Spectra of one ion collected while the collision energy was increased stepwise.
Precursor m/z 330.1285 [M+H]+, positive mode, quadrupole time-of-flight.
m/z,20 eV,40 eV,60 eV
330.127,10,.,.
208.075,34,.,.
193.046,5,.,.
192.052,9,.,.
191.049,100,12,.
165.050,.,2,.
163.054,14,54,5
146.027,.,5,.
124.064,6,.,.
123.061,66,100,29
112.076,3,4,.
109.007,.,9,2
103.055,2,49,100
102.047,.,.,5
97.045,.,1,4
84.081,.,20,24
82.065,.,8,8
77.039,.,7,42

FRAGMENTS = 208.075 C6H14N3O3S+; 123.061 C8H8F+; 103.055 C8H7+; 84.081 C5H10N+; 77.039 C6H5+
FORMULA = C14H20FN3O3S
SMILES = CC(NC(=O)C1CCN(S(N)(=O)=O)CC1)c1cccc(F)c1
NAME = N-[1-(3-fluorophenyl)ethyl]-1-sulfamoylpiperidine-4-carboxamide
